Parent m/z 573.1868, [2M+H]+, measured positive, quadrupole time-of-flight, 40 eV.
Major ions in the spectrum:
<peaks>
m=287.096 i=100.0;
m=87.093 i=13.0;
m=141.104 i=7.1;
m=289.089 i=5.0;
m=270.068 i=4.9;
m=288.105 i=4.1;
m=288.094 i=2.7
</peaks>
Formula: C13H16ClFN2O2
Precursor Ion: C26H33Cl2F2N4O4+
Fragments: 141.104 C7H13N2O+, 87.093 C4H11N2+
Groups: amide; secondary amine; benzene ring; piperazine; aryl fluoride; aryl chloride
Smiles: C1CN(C(=O)CCOc2ccc(F)cc2Cl)CCN1
